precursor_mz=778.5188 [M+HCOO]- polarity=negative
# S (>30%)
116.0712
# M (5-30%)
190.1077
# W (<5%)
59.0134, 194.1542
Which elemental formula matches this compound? C41H71N3O8. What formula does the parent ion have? C42H72N3O10-. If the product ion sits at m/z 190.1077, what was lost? C34H56N2O6. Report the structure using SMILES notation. C1(O)CC(=O)OC(CC)C(CN2CCCCC2)C=C(C)C=CC(=O)C(C)CC(CCN2CCCCC2)C(OC2OC(C)C(O)C(N(C)C)C2O)C1C. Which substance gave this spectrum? Tildipirosin. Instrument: Orbitrap ID-X. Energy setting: NCE 20%.
